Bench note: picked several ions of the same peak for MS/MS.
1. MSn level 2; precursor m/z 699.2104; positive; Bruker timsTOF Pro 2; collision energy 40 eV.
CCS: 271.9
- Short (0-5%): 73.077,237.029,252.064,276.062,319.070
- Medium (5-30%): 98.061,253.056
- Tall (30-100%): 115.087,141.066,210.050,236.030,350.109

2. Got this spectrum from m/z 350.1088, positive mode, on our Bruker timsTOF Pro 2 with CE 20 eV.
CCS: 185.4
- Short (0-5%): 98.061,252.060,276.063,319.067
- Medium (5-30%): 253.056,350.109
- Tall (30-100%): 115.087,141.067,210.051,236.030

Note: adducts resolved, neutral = 349.1016 from 699.2104 as [2M+H]+; 349.1015 from 350.1088 as [M+H]+.
FORMULA: C15H16FN5O2S
FRAGMENTS: from the [M+H]+ precursor, 253.056 C10H10FN4OS+; 236.030 C10H7FN3OS+; 210.051 C9H9FN3S+; 141.067 C6H9N2O2+; 115.087 C5H11N2O+
SMILES: CN1CC(NC(=O)Nc2nnc(Cc3cccc(F)c3)s2)CC1=O
